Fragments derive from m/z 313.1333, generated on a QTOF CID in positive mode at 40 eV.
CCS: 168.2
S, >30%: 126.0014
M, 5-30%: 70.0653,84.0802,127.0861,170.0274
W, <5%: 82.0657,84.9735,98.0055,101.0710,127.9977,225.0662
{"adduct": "[M+H]+", "formula": "C13H20N4O3S", "smiles": "Cc1nscc1C(=O)N1CCOC(CN(C)CC(N)=O)C1"}
